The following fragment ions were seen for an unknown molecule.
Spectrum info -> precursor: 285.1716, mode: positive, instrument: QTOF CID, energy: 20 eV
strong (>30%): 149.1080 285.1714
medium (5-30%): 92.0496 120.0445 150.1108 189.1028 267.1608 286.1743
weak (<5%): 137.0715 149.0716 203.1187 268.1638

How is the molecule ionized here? [M+H]+. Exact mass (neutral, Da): 284.1637. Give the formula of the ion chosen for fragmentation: C16H21N4O+. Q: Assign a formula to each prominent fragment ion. 267.1608 C16H19N4+; 189.1028 C11H13N2O+; 149.1080 C9H13N2+; 149.0716 C8H9N2O+; 137.0715 C7H9N2O+; 120.0445 C7H6NO+; 92.0496 C6H6N+. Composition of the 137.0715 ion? C7H9N2O+. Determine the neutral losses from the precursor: H2O (water) to 267.1608. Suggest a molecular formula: C16H20N4O. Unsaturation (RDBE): 9. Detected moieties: amide, pyridine, piperidine, pyrazole. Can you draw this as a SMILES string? Cc1cccc(C(=O)N2CCCCC2c2ccnn2C)n1. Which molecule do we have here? 2-methyl-6-[2-(1-methyl-1H-pyrazol-5-yl)piperidine-1-carbonyl]pyridine.
